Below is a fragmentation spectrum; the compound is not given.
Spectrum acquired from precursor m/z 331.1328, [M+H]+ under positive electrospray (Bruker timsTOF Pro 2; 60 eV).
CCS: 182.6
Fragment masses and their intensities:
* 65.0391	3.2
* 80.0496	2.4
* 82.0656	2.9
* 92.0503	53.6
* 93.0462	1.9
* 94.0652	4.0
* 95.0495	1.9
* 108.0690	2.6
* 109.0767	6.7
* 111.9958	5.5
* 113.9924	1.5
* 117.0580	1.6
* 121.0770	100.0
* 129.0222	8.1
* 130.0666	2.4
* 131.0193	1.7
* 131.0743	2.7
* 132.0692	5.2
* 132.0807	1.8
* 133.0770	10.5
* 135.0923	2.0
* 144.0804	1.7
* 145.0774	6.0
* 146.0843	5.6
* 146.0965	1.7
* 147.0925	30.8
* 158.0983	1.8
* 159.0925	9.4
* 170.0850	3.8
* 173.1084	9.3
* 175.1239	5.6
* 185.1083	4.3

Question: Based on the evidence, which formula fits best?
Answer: C17H19ClN4O
Question: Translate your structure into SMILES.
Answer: Cc1ccnc(N2CCC(C(=O)Nc3ccc(Cl)cn3)CC2)c1
